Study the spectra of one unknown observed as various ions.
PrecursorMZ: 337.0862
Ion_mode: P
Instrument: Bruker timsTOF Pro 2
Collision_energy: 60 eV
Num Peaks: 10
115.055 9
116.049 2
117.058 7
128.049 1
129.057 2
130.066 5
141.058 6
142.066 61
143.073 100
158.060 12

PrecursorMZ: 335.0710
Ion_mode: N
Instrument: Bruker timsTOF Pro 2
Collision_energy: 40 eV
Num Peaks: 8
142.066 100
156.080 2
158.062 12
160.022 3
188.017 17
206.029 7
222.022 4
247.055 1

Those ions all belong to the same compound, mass 336.0789 from 337.0862 as [M+H]+, 336.0783 from 335.0710 as [M-H]-.
Question: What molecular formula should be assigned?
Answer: C15H16N2O5S
Question: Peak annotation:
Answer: from the [M-H]- precursor, 206.029 C10H8NO2S-, 188.017 C10H6NOS-, 160.022 C9H6NS-, 142.066 C10H8N-
Question: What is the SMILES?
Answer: Cc1ccc2ncccc2c1S(=O)(=O)N1CCOCC1C(=O)O
